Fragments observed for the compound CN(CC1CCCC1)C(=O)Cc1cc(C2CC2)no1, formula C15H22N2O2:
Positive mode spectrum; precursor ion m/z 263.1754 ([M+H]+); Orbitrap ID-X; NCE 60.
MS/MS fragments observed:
# STRONG (above 30% of base peak)
55.054, 83.085
# MEDIUM (5-30%)
41.038, 56.049, 70.065, 108.044
# WEAK (below 5%)
114.055, 58.029, 79.054, 80.049, 53.038, 42.034
